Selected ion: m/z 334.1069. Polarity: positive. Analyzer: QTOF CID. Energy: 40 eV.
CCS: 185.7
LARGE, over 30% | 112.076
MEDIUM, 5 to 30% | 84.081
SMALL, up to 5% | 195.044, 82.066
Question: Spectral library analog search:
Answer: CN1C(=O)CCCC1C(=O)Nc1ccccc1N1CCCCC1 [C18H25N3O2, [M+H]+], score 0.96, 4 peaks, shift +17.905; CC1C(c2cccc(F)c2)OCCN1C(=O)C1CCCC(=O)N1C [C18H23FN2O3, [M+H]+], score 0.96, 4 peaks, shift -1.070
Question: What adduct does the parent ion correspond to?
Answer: [M+H]+
Question: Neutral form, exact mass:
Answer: 333.0993
Question: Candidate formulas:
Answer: C15H16ClN5O2 (+1.1 ppm), C11H21ClFNO7 (+1.7 ppm), C12H20Cl2F3N3 (+3.0 ppm), C9H17F2N3O8 (+3.8 ppm), C18H20FNS2 (-7.5 ppm); 74 CHNOPSFCl formulas within 10 ppm
Question: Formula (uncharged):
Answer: C15H16ClN5O2
Question: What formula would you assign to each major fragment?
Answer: 195.044 C8H8ClN4+; 112.076 C6H10NO+; 84.081 C5H10N+
Question: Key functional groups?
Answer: amide, lactam, benzene ring, aryl chloride
Question: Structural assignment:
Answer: C1(=O)CCCC(C(=O)Nc2nc(-c3ccc(Cl)cc3)n[nH]2)N1C
